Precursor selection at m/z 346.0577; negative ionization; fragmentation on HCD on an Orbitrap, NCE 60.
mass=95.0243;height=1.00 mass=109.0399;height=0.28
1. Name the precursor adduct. [M+Cl]-
2. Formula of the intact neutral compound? C14H12F3N3O2
3. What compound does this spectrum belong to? 2-METHOXY-N-{[2-(TRIFLUOROMETHYL)PHENYL]METHYL}PYRIMIDINE-5-CARBOXAMIDE
4. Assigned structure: COc1ncc(C(=O)NCc2ccccc2C(F)(F)F)cn1
